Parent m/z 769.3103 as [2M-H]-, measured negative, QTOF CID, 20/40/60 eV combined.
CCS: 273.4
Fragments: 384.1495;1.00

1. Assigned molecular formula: C19H23N5O2S
